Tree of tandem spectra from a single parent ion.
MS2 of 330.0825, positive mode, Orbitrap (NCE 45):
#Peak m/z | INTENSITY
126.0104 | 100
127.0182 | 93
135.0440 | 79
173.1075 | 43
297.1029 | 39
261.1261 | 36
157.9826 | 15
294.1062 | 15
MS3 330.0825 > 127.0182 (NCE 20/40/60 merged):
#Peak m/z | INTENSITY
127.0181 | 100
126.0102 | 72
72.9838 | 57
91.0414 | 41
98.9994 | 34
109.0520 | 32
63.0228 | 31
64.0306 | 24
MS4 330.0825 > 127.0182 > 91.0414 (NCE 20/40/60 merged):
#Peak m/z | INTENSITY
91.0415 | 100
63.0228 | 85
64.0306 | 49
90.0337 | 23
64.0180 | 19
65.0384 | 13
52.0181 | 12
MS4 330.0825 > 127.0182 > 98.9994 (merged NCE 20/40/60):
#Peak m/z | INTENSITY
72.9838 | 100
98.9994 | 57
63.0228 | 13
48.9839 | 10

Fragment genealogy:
C17H17ClN3S+ -(C11H11N2S)-> C6H6ClN+ -(ClH)-> C6H5N+
C17H17ClN3S+ -(C11H11N2S)-> C6H6ClN+ -(CH2N)-> C5H4Cl+
Adduct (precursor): [M+H]+
Provide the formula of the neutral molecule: C17H16ClN3S
Identify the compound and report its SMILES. N#Cc1cc2c(nc1SCc1ccc(Cl)nc1)CCCCC2
